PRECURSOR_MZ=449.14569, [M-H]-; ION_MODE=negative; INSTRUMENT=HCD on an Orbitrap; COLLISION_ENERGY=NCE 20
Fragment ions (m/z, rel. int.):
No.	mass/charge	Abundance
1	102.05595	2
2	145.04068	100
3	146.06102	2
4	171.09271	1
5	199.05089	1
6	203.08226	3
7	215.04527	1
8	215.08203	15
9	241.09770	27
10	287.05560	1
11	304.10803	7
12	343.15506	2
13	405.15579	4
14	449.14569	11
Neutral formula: C23H22N4O6
Connectivity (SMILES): CC1(C)C(=O)N2c3ccccc3C(O)(CC(C(=O)O)n3cnc4ccccc4c3=O)C2N1O
